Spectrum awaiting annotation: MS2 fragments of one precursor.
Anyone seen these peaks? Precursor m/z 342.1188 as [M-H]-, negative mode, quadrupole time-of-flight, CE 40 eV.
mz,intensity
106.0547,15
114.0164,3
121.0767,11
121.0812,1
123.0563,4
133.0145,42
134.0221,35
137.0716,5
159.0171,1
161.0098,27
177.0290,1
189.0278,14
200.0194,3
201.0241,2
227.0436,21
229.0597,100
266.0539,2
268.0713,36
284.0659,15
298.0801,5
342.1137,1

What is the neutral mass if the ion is [M-H]-? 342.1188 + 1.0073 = 343.1261 Da.
Accurate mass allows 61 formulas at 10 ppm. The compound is C14H16F3N5O2 (+1.4 ppm, 8 rings plus double bonds).
Explained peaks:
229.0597 C10H8F3N2O-, loss of C4H7N3O
227.0436 C10H6F3N2O-, loss of C4H9N3O
189.0278 C7H4F3N2O-, loss of C7H11N3O
134.0221 C5H3F3N-, loss of C9H12N4O2
121.0767 C7H9N2-, loss of C7H6F3N3O2
All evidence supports C14H16F3N5O2 with the connectivity C1C(c2cn(C)nn2)C(OC)CN1C(=O)c1c[nH]c(C(F)(F)F)c1.
